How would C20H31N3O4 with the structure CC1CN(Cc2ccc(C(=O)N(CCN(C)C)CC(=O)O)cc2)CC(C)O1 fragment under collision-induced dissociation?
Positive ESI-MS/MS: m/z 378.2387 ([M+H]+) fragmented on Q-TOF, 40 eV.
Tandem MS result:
mass_to_charge <- c(105.0338, 105.0701, 146.0605, 146.0969, 173.0845, 174.0921, 232.1341)
intensity <- c(0.07, 0.04, 0.12, 0.12, 0.10, 1.00, 0.11)
label <- c("C7H5O+", NA, "C9H8NO+", "C10H12N+", "C11H11NO+", "C11H12NO+", "C14H18NO2+")
